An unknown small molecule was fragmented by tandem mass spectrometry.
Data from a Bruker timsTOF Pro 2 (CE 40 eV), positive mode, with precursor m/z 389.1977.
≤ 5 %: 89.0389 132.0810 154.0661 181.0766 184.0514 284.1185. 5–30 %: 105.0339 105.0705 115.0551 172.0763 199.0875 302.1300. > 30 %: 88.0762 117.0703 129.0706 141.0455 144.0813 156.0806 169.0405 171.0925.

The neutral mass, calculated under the [M+H]+ assumption, is 389.1977 - 1.0073 = 388.1904 Da.
Tolerance 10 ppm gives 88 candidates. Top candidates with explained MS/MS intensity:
C23H24N4O2 +1.3 ppm, 94%
C20H25FN4O3 -1.7 ppm, 90%
C21H29N2O3P -3.0 ppm, 90%
C22H29ClN2O2 -3.4 ppm, 90%
C18H25ClN8 +3.5 ppm, 86%
In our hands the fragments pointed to C23H24N4O2: +1.3 ppm, RDBE 14.
Formulas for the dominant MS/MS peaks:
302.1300 C19H16N3O+, loss of morpholine (C4H9NO)
171.0925 C11H11N2+, loss of C12H14N2O2
169.0405 C10H5N2O+, loss of C13H20N2O
156.0806 C11H10N+, loss of C12H15N3O2
144.0813 C10H10N+, loss of C13H15N3O2
141.0455 C9H5N2+, loss of C14H20N2O2
129.0706 C10H9+, loss of C13H16N4O2
117.0703 C9H9+, loss of C14H16N4O2
88.0762 C4H10NO+, loss of C19H15N3O
Substructures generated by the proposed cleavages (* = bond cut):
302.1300 *C(CNc1oc(-c2ccccc2)nc1C#N)c1ccc(C)cc1
169.0405 *c1oc(-c2ccccc2)nc1C#N
117.0703 *CC(*)c1ccc(C)cc1
88.0762 *N1CCOCC1
The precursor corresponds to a C23H24N4O2 species with structure Cc1ccc(C(CNc2oc(-c3ccccc3)nc2C#N)N2CCOCC2)cc1.
